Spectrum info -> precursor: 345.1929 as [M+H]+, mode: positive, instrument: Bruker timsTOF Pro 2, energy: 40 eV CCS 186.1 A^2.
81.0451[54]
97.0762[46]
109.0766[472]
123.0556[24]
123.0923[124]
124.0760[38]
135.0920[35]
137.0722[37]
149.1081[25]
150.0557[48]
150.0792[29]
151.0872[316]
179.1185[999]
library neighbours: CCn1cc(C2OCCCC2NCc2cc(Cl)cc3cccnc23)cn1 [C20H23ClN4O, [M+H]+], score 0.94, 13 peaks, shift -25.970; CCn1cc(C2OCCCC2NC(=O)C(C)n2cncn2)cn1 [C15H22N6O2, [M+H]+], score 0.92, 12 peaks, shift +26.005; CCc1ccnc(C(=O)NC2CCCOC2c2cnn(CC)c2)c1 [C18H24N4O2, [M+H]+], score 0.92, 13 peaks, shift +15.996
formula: C18H24N4O3
smiles: CCn1cc(C2OCCCC2NC(=O)c2noc3c2CCCC3)cn1
